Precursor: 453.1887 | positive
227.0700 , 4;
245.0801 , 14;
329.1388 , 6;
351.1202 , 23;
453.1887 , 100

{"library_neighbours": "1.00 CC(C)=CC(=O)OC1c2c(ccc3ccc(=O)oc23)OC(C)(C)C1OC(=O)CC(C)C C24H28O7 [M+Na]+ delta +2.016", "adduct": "[M+Na]+", "neutral_mass": "430.1992", "candidate_formulas": "C24H30O7 (+0.8 ppm), C14H31FN6O6S (-3.5 ppm), C10H27F5N10OS (-3.6 ppm); 72 CHNOPSFCl formulas within 5 ppm", "formula": "C24H30O7", "np_class": "Shikimates and Phenylpropanoids > Coumarins", "smiles": "CC(C)CC(=O)OC1c2c(ccc3ccc(=O)oc23)OC(C)(C)C1OC(=O)CC(C)C", "instrument": "Orbitrap ID-X", "collision_energy": "20% (normalized)"}
